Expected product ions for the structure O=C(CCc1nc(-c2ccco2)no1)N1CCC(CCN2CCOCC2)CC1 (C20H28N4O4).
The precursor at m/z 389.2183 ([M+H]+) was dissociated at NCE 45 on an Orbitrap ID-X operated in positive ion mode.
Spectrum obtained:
TALL (above 30% of base peak): 100.0756, 182.1539
MEDIUM (5-30%): 95.0855, 112.1120, 163.0501, 166.1226, 194.1174, 281.1859
SHORT (below 5%): 67.0542, 82.0287, 98.0600, 100.0392, 116.0705, 120.0443, 196.1331, 253.1911
